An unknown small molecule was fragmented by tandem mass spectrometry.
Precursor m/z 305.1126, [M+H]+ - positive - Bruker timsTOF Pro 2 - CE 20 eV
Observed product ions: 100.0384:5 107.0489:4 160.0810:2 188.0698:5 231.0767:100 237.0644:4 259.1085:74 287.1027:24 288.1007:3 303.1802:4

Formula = C15H16N2O5
Smiles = COc1cc(C(=O)Nc2ccc(CC(C)C(=O)O)cc2)on1
